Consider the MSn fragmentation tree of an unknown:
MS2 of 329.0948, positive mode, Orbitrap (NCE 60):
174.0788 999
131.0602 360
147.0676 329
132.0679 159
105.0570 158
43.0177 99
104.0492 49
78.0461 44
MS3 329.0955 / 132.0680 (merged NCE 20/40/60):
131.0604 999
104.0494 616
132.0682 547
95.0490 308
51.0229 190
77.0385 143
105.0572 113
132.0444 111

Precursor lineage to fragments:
C17H17N2O3S+, minus C9H9O3S gives C8H8N2+
1. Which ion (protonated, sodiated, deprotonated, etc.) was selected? [M+H]+
2. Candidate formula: C17H16N2O3S
3. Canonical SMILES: Cc1ncc(-c2ccc(NS(=O)(=O)c3ccccc3C)cc2)o1
